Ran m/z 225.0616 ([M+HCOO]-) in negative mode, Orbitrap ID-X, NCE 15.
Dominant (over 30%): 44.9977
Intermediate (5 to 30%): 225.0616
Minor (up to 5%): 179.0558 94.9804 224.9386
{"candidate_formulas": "C6H12O6 (+0.1 ppm), C7H16OS2 (-4.8 ppm)", "formula": "C6H12O6", "fragments": "179.0558 C6H11O6-", "class": "Alcohols and polyols", "np_class": "Carbohydrates > Polyols > Cyclitols", "smiles": "OC1C(O)C(O)C(O)C(O)C1O", "name": "inositol"}
